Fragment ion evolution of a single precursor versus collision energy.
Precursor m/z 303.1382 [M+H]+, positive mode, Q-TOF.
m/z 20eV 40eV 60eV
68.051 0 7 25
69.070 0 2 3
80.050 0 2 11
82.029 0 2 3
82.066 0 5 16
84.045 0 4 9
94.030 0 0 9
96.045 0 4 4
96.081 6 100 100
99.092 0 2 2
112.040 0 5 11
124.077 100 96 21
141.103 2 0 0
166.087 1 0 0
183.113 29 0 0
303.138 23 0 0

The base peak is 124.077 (C7H10NO+) when the collision energy is low and 96.081 (C6H10N+) when it is high.
{"fragments": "183.113 C9H15N2O2+, 124.077 C7H10NO+, 112.040 C5H6NO2+, 96.081 C6H10N+, 82.066 C5H8N+, 80.050 C5H6N+, 68.051 C4H6N+", "formula": "C13H22N2O4S", "smiles": "C1(N2CC(NC(=O)CS(=O)(=O)C(C)(C)C)CC2=O)CC1"}
